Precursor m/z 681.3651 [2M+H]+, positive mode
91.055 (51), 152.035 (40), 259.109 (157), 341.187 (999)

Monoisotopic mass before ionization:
340.1787
Predicted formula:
C20H24N2O3
Molecular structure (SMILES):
c1[nH]c(=O)cc(OC)c1C(=O)N(Cc1ccccc1)C1CCCCC1
Which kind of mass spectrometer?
Bruker timsTOF Pro 2
Energy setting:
20/40/60 eV combined
CCS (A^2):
265.4
